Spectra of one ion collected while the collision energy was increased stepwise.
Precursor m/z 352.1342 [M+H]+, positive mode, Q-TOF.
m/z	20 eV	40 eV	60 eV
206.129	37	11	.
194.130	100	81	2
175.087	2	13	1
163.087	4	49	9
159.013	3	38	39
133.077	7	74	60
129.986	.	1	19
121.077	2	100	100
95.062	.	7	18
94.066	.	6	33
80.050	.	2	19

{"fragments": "206.129 C11H16N3O+; 194.130 C10H16N3O+; 175.087 C10H11N2O+; 163.087 C9H11N2O+; 159.013 C6H5ClFN2+; 129.986 C5H2ClFN+", "formula": "C16H19ClFN5O", "smiles": "CN1C(=O)CCC(CNc2ncc(Cl)cc2F)C1c1cnn(C)c1"}
